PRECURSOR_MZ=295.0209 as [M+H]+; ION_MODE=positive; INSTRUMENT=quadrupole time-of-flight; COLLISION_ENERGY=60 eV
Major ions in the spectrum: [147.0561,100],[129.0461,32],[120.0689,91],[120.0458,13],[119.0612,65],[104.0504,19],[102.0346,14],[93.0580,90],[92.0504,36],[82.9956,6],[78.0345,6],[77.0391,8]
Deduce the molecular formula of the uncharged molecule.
C12H10N2O3S2
List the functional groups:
lactam, aniline nitrogen, sulfonamide, benzene ring, thiophene
Predicted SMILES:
c1ccc2c(c1NS(=O)(=O)c1cccs1)C(=O)NC2
